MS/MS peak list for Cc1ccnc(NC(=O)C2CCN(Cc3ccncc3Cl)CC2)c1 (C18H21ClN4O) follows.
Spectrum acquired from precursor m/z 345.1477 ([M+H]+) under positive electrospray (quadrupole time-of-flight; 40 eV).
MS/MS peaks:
237.0796:100[C12H14ClN2O+] 219.0689:15[C12H12ClN2+] 209.0842:60[C11H14ClN2+] 126.0108:28[C6H5ClN+] 109.0764:30[C6H9N2+] 82.0651:21[C5H8N+]
CCS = 174.7
